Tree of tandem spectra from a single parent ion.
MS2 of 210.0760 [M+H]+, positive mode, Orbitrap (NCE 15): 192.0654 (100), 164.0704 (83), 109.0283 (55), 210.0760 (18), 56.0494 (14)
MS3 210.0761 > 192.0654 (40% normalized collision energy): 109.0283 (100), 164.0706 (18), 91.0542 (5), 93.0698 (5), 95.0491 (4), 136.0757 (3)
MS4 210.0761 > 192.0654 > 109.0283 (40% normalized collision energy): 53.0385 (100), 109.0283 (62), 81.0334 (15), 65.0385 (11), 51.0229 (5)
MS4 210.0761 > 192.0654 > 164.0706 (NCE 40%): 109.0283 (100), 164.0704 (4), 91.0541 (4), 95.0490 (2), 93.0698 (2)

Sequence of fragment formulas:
C10H12NO4+ -(H2O)-> C10H10NO3+ -(C4H5NO)-> C6H5O2+
C10H12NO4+ -(H2O)-> C10H10NO3+ -(CO)-> C9H10NO2+
Anyone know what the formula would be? C10H11NO4
Structure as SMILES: Cc1ccoc1C(=O)NC1(C(=O)O)CC1
